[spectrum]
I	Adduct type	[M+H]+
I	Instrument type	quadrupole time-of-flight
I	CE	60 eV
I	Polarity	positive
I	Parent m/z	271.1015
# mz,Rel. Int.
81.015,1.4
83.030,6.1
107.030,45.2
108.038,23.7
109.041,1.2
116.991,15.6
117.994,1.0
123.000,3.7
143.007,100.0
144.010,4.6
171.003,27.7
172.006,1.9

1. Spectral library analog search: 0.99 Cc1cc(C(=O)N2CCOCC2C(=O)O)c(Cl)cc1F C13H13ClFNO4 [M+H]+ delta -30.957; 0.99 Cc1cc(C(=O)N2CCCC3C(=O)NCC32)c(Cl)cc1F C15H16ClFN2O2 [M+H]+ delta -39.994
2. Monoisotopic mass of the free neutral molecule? 270.0935
3. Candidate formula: C13H16ClFN2O
4. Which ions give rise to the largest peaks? 171.003 C8H5ClFO+, 143.007 C7H5ClF+, 108.038 C7H5F+, 107.030 C7H4F+
5. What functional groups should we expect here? amide; secondary amine; benzene ring; pyrrolidine; aryl fluoride; aryl chloride
6. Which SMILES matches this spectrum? O=C(c1cc(C)c(F)cc1Cl)N(C)C1CCNC1
